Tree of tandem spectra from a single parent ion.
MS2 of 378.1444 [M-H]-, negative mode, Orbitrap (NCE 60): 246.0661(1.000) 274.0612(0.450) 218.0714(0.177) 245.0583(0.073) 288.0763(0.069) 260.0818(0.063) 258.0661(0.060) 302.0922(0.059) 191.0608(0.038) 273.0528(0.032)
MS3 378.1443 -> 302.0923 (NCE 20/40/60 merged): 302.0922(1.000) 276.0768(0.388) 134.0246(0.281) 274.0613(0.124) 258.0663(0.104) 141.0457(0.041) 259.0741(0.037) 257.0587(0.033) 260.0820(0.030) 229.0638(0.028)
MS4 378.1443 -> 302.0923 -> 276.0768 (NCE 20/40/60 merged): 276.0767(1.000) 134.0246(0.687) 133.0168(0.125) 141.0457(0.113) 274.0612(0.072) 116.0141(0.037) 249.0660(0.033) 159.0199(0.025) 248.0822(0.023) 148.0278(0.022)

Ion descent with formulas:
C21H20N3O4- -(C3H8O2)-> C18H12N3O2- -(C2H2)-> C16H10N3O2-
Candidate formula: C21H21N3O4
Class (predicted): Organoheterocyclic compounds > Diazanaphthalenes > Benzodiazines
Elucidated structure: C#Cc1cccc(Nc2ncnc3cc(OCCOC)c(OCCO)cc23)c1
